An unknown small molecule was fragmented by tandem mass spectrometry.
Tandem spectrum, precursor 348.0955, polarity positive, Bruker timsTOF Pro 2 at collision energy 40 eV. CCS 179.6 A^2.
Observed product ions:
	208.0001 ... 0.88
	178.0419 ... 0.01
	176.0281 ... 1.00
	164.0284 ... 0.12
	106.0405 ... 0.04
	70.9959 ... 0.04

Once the [M+H]+ adduct is accounted for, M = 348.0955 - 1.0073 = 347.0882 Da.
Mass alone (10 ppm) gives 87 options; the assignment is C15H17N5OS2, error +2.2 ppm, RDBE 10.
Annotated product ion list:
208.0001 C8H6N3S2+, loss of C7H12N2O
176.0281 C8H6N3S+, loss of C7H12N2OS
164.0284 C7H6N3S+, loss of C8H12N2OS
Structure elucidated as CC(C)(C)c1nnc(CSCc2csc(-c3ncccn3)n2)o1; its formula is C15H17N5OS2.
